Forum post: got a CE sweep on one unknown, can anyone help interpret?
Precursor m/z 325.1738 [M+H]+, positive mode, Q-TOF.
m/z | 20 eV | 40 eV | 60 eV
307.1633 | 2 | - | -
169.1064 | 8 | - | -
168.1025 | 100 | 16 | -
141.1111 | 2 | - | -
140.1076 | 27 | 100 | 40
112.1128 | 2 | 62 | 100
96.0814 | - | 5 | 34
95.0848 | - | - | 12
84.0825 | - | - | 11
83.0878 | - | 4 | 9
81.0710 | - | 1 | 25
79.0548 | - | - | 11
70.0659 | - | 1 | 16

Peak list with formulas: 140.1076 C8H14NO+; 112.1128 C7H14N+; 96.0814 C6H10N+; 95.0848 C7H11+; 84.0825 C5H10N+; 81.0710 C6H9+; 79.0548 C6H7+; 70.0659 C4H8N+
Identify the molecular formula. C14H23F3N2O3
Structure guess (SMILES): CCC(NC(=O)CN1CCCCCCC1=O)C(O)C(F)(F)F
